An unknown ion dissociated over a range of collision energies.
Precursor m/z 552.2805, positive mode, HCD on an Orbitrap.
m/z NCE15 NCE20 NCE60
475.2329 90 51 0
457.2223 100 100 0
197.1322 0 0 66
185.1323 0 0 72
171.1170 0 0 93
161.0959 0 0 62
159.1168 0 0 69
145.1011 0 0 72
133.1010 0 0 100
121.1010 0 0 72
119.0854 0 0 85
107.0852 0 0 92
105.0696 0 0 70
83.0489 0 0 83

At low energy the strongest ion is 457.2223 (C26H33O7+), but at high energy 133.1010 (C10H13+) outgrows it.
{"adduct": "[M+NH4]+", "fragments": "475.2329 C26H35O8+; 457.2223 C26H33O7+; 197.1322 C15H17+; 185.1323 C14H17+; 171.1170 C13H15+; 161.0959 C11H13O+; 159.1168 C12H15+; 145.1011 C11H13+", "formula": "C28H38O10", "smiles": "C=C1CC2C3(C)C(O)CC(=O)C(C)(C)C3C(O)C(OC(C)=O)C2(C)C2C(=O)OC(C)(C(=O)OC)C(=O)C12C"}
